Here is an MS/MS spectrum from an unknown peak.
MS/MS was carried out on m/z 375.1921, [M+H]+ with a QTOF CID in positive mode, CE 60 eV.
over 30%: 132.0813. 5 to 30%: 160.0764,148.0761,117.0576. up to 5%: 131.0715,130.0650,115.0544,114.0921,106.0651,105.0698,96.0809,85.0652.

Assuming [M+H]+, what neutral mass results? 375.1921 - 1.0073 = 374.1848 Da.
For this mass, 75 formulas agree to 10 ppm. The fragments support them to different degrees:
C13H26N8O3S -0.1 ppm, 100%
C20H26N2O5 +1.7 ppm, 100%
C21H22N6O -1.8 ppm, 99%
C14H27N6O4P +4.5 ppm, 100%
Candidate C20H26N2O5 preferred (+1.7 ppm, RDBE 9); candidates such as C13H26N8O3S achieve the same coverage only with more heteroatom kinds.
Peak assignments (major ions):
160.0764 C10H10NO+, loss of C10H17NO4
148.0761 C9H10NO+, loss of C11H17NO4
132.0813 C9H10N+, loss of C11H17NO5
130.0650 C9H8N+, loss of C11H19NO5
117.0576 C8H7N+, loss of C12H20NO5
115.0544 C9H7+, loss of C11H20N2O5
114.0921 C6H12NO+, loss of C14H15NO4
Name: 3-[3-(2-oxo-1,2,3,4-tetrahydroquinolin-1-yl)-N-[(oxolan-2-yl)methyl]propanamido]propanoic acid; Formula: C20H26N2O5; SMILES: O=C(O)CCN(CC1CCCO1)C(=O)CCN1C(=O)CCc2ccccc21
